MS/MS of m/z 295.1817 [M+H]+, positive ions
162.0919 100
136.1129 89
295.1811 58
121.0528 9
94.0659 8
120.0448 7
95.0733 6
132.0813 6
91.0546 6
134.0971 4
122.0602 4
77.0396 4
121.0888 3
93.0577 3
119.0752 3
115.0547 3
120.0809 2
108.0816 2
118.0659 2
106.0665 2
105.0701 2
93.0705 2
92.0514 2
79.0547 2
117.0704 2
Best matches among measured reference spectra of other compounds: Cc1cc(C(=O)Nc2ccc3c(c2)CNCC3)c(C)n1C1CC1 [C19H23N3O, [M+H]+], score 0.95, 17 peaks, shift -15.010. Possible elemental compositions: C9H23FN8S (-2.1 ppm), C11H24ClFN6 (+3.1 ppm), C19H22N2O (+4.1 ppm), C14H28FO3P (-5.4 ppm); 14 CHNOPSFCl formulas within 10 ppm. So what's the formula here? C19H22N2O. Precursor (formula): C19H23N2O+. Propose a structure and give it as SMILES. Cc1cc(C(=O)Nc2ccc3c(c2)CCC3)c(C)n1C1CC1. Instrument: Bruker timsTOF Pro 2. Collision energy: stepped 20/40/60 eV. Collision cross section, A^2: 176.6.
